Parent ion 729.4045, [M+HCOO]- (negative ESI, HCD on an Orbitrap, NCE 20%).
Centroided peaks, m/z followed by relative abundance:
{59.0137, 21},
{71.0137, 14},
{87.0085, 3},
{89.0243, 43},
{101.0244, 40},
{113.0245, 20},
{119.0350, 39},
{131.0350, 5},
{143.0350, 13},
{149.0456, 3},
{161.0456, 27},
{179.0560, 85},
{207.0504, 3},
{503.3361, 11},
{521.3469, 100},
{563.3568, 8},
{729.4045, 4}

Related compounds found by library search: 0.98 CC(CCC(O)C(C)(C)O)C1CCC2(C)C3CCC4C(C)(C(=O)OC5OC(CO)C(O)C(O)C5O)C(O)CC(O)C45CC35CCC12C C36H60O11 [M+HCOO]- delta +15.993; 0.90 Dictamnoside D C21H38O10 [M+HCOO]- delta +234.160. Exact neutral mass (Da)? 684.4085. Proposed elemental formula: C36H60O12. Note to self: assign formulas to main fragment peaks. 521.3469 C30H49O7-; 179.0560 C6H11O6-; 161.0456 C6H9O5-; 119.0350 C4H7O4-; 113.0245 C5H5O3-; 101.0244 C4H5O3-; 89.0243 C3H5O3-; 59.0137 C2H3O2-. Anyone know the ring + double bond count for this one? 7. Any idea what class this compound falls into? Prenol lipids / Terpene glycosides. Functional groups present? ester; alcohol; glycoside; steroid-type tetracycle. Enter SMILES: CC(CC(O)C(O)C(C)(C)O)C1CCC2(C)C3CCC4C(C)(C(=O)OC5OC(CO)C(O)C(O)C5O)C(O)CC(O)C45CC35CCC12C.
